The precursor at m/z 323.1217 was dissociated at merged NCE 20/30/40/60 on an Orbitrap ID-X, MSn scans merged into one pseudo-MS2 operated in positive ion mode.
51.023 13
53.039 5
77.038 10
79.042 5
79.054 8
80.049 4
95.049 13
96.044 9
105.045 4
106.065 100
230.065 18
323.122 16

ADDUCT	[M+H]+
NEUTRAL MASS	322.1154
CANDIDATE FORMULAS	C10H18F4N2O5 (-2.4 ppm), C9H16F2N8OS (+2.6 ppm), C14H13F3N6 (-3.0 ppm), C24H15F (-4.2 ppm); 31 CHNOPSFCl formulas within 5 ppm
FORMULA	C14H13F3N6
SMILES	CN(CCc1ccncc1)c1ccc2nnc(C(F)(F)F)n2n1
